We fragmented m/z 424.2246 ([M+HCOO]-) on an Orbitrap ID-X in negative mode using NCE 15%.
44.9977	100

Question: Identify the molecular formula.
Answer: C23H29N3O2
Question: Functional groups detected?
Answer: amide; benzene ring; pyridine; piperidine
Question: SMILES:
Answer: CC(C)C(=O)NCC1CCCN(C(=O)c2c3c(nc4ccccc24)CCC3)C1
